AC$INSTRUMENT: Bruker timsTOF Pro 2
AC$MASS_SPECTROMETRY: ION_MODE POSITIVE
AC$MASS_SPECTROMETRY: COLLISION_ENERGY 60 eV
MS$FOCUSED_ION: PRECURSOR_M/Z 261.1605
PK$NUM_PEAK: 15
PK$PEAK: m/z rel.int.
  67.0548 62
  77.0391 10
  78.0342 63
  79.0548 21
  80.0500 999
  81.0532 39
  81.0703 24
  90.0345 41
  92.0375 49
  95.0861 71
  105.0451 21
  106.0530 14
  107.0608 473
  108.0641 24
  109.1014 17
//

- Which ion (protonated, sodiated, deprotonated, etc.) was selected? [M+H]+
- State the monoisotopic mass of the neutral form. 260.1525
- Parent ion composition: C15H21N2O2+
- Key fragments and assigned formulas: 107.0608 C6H7N2+; 95.0861 C7H11+; 92.0375 C5H4N2+; 90.0345 C6H4N+; 80.0500 C5H6N+; 78.0342 C5H4N+; 67.0548 C5H7+
- Any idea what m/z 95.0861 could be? C7H11+
- From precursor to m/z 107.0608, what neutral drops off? C9H14O2
- Chemical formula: C15H20N2O2
- How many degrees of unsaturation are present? 7
- Groups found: amide; alcohol; pyridine
- SMILES: O=C(CC1CC2CCC1C2)Nc1ncccc1CO
